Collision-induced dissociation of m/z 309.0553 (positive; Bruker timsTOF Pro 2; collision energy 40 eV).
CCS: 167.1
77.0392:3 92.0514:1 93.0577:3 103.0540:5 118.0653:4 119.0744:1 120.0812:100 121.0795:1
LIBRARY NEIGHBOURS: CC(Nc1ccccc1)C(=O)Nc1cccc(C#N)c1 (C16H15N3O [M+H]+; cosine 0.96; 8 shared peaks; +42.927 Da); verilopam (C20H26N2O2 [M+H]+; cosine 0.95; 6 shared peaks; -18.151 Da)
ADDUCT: [M+H]+
CANDIDATE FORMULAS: C15H14Cl2N2O (-1.0 ppm), C13H10ClFN4O2 (+1.3 ppm), C9H11F2N4O4P (-1.9 ppm), C13H12N2O5S (+4.3 ppm), C12H15Cl2FN2O2 (-4.7 ppm); 84 CHNOPSFCl formulas within 10 ppm
FORMULA: C15H14Cl2N2O
FRAGMENTS: 120.0812 C8H10N+; 118.0653 C8H8N+; 103.0540 C8H7+; 93.0577 C6H7N+
SMILES: CC(Nc1ccccc1)C(=O)Nc1ccc(Cl)cc1Cl
